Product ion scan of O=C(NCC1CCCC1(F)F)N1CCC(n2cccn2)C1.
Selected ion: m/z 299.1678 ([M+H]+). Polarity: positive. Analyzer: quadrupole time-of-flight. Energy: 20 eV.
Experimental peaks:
dominant [over 30%]: 164.083 [C8H10N3O+], 299.168 [C14H21F2N4O+]. intermediate [5 to 30%]: 138.103. minor [up to 5%]: 121.077, 259.156 [C14H19N4O+], 279.163 [C14H20FN4O+].
